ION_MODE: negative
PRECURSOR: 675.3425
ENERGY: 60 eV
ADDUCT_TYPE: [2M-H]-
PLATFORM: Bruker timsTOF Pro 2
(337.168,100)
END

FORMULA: C19H22N4O2
FRAGMENTS: 337.168 C19H21N4O2-
SMILES: O=C(CC1C=CCC1)N1CCN(C(=O)c2ccc3[nH]cnc3c2)CC1
